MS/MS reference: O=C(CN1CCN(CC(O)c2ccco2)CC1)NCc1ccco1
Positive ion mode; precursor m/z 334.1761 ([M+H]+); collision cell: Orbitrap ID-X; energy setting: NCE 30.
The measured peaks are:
MAJOR, > 30 %: 316.1658,234.1239,191.1180,97.0760. MODERATE, 5–30 %: 235.1316,221.1160,209.1287,178.1102,177.1024,81.0335,70.0651. MINOR, ≤ 5 %: 154.0976.
